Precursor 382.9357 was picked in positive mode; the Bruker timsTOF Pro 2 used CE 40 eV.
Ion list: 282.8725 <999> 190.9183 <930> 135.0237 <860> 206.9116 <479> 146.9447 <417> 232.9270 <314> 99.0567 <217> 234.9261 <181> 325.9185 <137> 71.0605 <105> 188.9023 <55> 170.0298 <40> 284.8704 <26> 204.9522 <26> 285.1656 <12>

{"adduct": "[M+H]+", "formula": "C10H11BrN2O5S2", "smiles": "COC(=O)c1cc(Br)c(S(=O)(=O)N2CCNC(=O)C2)s1"}
